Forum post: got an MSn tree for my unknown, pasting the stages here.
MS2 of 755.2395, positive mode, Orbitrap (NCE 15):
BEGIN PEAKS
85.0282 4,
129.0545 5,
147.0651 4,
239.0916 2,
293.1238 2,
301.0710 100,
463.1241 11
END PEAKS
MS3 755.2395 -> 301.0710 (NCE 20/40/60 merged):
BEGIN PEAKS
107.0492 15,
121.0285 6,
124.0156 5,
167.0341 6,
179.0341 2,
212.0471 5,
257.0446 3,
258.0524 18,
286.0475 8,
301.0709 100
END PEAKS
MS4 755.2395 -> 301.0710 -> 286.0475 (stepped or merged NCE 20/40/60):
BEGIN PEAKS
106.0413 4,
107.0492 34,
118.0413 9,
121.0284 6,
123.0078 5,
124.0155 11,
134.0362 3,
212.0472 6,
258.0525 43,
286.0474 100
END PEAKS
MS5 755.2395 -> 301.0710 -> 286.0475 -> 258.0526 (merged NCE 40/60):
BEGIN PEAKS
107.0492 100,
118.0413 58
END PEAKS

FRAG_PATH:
C34H43O19+ -(C18H30O13)-> C16H13O6+ -(CH3)-> C15H10O6+ -(CO)-> C14H10O5+
{"adduct": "[M+H]+", "formula": "C34H42O19", "class": "Phenylpropanoids and polyketides > Flavonoids > Flavonoid glycosides", "np_class": "Shikimates and Phenylpropanoids; Flavonoids; Flavonols", "smiles": "COc1cc(O)c2c(=O)c(OC3OC(COC4OC(C)C(O)C(O)C4O)C(O)C(O)C3OC3OC(C)C(O)C(O)C3O)c(-c3ccc(O)cc3)oc2c1", "name": "Oxytroflavoside G"}
